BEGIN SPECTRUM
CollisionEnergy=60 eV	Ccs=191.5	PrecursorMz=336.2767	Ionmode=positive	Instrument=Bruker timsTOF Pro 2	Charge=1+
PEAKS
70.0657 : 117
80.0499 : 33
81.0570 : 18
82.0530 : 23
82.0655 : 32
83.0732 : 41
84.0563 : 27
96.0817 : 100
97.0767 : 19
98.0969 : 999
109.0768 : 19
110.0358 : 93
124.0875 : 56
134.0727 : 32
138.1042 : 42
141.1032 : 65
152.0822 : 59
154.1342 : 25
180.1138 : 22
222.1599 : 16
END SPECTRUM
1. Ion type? [M+H]+
2. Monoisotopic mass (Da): 335.2685
3. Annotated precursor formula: C18H34N5O+
4. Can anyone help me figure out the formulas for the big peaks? 98.0969 C6H12N+, 96.0817 C6H10N+, 70.0657 C4H8N+
5. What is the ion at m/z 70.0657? C4H8N+
6. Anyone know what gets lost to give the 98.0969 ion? C12H22N4O
7. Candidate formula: C18H33N5O
8. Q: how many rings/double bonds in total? 5
9. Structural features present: tertiary amine; urea; piperidine; pyrazole
10. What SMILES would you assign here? CC(C)CCn1ncc(NC(=O)NC2CCN(C)CC2)c1C(C)C
